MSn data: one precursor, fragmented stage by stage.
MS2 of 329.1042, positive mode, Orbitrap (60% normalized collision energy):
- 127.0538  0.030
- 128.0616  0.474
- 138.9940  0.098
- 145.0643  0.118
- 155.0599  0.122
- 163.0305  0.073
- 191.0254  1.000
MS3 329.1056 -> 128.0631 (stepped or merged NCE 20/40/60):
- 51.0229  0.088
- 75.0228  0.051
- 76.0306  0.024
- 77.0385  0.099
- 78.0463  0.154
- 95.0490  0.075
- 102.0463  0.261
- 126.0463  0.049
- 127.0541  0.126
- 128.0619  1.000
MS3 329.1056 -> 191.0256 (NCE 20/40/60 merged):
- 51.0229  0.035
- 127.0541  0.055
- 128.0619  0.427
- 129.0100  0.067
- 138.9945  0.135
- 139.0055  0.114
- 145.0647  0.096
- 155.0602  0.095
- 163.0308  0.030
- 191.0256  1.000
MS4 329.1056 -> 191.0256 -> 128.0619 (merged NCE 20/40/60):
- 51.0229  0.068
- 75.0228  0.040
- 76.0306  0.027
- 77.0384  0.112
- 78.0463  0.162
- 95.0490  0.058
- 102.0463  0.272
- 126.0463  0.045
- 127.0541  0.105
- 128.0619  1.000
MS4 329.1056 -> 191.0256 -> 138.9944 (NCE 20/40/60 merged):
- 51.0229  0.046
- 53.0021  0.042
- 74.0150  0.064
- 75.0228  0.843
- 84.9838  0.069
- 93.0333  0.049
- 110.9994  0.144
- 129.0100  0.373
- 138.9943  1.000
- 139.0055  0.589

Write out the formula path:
C18H18ClN2O2+ -(C7H10N2O)-> C11H8ClO+ -(CClO)-> C10H8+
C18H18ClN2O2+ -(C7H10N2O)-> C11H8ClO+ -(C4H4)-> C7H4ClO+
Adduct: [M+H]+
Formula: C18H17ClN2O2
Smiles: c1(-c2ccc(Cl)cc2)ccc(CNCCOc2ccccn2)o1
